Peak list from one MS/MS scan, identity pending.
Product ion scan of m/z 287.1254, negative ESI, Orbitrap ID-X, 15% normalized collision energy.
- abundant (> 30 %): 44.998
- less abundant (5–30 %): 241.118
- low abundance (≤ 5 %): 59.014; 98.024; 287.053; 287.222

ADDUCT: [M+HCOO]-
NEUTRAL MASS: 242.1267
PRECURSOR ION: C12H19N2O6-
FRAGMENTS: 241.118 C11H17N2O4-, 44.998 CHO2-
NEUTRAL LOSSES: CH2O2 (formic acid from the adduct) to 241.118
FORMULA: C11H18N2O4
RDBE: 4
CLASS: Carboxylic acids and derivatives / Carboxylic acid derivatives
GROUPS: amide, imide
SMILES: CC(=O)N(O)CCCCCN1C(=O)CCC1=O
NAME: UNII-73HDP58ZFK
